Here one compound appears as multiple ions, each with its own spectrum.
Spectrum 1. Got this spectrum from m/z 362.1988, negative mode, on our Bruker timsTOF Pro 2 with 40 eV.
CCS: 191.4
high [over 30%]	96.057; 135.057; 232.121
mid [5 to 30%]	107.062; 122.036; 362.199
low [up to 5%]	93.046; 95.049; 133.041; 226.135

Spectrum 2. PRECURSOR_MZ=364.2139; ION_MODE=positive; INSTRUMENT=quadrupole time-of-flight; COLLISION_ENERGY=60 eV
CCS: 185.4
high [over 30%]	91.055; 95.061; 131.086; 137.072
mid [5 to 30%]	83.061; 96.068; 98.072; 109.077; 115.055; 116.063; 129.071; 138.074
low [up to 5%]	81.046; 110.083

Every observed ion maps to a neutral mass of 363.2061 from 362.1988 as [M-H]-; 363.2066 from 364.2139 as [M+H]+.
Which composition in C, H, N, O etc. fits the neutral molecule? C21H25N5O. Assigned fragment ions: from the [M-H]- precursor, 232.121 C11H14N5O-, 135.057 C7H7N2O-, 122.036 C5H4N3O-, 107.062 C6H7N2-, 96.057 C4H6N3-. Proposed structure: Cc1cnn(C2CCCc3ccccc32)c1NC(=O)CCc1cncn1C.
